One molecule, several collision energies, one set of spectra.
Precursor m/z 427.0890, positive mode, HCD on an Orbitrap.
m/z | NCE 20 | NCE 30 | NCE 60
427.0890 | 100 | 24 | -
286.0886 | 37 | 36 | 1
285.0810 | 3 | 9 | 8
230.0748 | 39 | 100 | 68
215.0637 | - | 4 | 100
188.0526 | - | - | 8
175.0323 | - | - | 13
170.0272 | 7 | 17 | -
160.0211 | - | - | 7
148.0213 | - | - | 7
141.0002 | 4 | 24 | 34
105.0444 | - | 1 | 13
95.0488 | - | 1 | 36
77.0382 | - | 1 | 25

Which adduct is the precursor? [M+H]+. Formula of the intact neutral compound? C20H18N4O3S2. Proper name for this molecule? N-({3-[3-(2-ETHYL-1,3-THIAZOL-4-YL)PHENYL]-1,2,4-OXADIAZOL-5-YL}METHYL)BENZENESULFONAMIDE. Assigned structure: CCc1nc(-c2cccc(-c3noc(CNS(=O)(=O)c4ccccc4)n3)c2)cs1.
